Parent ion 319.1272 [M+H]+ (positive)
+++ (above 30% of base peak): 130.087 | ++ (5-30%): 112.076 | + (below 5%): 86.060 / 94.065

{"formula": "C14H17F3N2O3", "precursor_ion": "C14H18F3N2O3+", "fragments": "130.087 C6H12NO2+; 112.076 C6H10NO+; 94.065 C6H8N+", "groups": "amide, alcohol, tertiary amine, benzene ring, pyrrolidine, trifluoromethyl", "smiles": "CC(C(=O)Nc1ccccc1C(F)(F)F)N1CC(O)C(O)C1", "instrument": "Bruker timsTOF Pro 2", "collision_energy": "40 eV", "ccs": "168.6"}
